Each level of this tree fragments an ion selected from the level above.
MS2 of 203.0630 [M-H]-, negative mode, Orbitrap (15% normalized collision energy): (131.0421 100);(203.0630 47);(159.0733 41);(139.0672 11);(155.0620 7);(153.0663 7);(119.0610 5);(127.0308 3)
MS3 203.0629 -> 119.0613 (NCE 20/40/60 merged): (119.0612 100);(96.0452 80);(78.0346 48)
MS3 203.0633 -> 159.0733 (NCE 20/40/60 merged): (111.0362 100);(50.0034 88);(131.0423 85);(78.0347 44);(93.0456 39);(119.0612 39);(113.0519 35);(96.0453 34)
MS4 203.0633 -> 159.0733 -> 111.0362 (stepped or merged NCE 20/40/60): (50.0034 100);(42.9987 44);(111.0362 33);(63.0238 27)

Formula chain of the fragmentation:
C8H9F2N2O2- -(CH2F2O2)-> C7H7N2-
C8H9F2N2O2- -(CO2)-> C7H9F2N2- -(C2H5F)-> C5H4FN2-
Question: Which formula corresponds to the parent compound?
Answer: C8H10F2N2O2
Question: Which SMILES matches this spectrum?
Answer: CCn1nc(C)c(C(=O)O)c1C(F)F
Question: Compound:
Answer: 5-(difluoromethyl)-1-ethyl-3-methyl-1H-pyrazole-4-carboxylic acid
